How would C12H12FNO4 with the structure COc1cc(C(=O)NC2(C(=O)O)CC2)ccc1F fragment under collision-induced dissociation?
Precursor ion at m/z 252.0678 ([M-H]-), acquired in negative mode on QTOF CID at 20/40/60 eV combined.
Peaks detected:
252.068 55 C12H11FNO4-
208.077 64 C11H11FNO2-
193.054 9 C10H8FNO2-
192.046 11 C10H7FNO2-
181.067 8
179.039 15 C9H6FNO2-
164.015 56 C8H3FNO2-
125.041 56 C7H6FO-
110.017 100 C6H3FO-
90.011 17 C6H2O-
89.003 38 C6HO-
CCS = 158.9
